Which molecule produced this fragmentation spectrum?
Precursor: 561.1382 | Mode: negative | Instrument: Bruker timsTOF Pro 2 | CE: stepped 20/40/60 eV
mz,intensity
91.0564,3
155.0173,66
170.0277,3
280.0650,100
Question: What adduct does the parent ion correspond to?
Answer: [2M-H]-
Question: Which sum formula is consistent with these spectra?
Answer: C13H15NO4S
Question: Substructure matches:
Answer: carboxylic acid, sulfonamide, benzene ring, alkyne
Question: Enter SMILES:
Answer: C#CCCC(NS(=O)(=O)c1ccc(C)cc1)C(=O)O
Question: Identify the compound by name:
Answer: (2S)-2-(4-methylbenzenesulfonamido)hex-5-ynoic acid
